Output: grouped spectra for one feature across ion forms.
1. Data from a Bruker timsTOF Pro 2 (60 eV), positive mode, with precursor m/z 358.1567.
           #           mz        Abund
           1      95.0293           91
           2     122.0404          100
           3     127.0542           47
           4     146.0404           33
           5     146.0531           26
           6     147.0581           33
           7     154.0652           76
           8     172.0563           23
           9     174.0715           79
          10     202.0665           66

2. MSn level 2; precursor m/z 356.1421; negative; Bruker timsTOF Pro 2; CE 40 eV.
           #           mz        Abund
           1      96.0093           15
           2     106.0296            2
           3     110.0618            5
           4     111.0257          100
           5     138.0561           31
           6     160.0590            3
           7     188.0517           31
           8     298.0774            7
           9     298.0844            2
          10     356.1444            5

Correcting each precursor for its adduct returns 357.1494 from 358.1567 as [M+H]+; 357.1494 from 356.1421 as [M-H]-.
{"formula": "C19H20FN3O3", "fragments": "from the [M-H]- precursor, 188.0517 C11H7FNO-, 138.0561 C7H8NO2-, 111.0257 C6H4FO-, 96.0093 C4H2NO2-", "smiles": "CN1CCC(C(=O)NCc2ccc(Oc3cccc(F)c3)nc2)CC1=O"}
